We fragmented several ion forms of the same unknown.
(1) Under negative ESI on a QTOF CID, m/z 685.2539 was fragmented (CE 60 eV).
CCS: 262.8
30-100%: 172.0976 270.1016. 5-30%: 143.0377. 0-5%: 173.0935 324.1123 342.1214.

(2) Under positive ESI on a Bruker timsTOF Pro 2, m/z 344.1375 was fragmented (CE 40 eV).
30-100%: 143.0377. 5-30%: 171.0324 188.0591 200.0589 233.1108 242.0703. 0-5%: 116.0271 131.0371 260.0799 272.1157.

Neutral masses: 343.1306 from 685.2539 as [2M-H]-, 343.1302 from 344.1375 as [M+H]+.
What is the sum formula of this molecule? C15H22ClN3O4
Exercise: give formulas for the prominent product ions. from the [2M-H]- precursor, 270.1016 C12H17ClN3O2-; 172.0976 C8H14NO3-; 143.0377 C6H8ClN2-
Candidate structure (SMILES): C(CN(C(=O)Cn1nc(C)c(Cl)c1C)C1CCOCC1)C(=O)O
Best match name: 3-[2-(4-chloro-3,5-dimethyl-1H-pyrazol-1-yl)-N-(oxan-4-yl)acetamido]propanoic acid
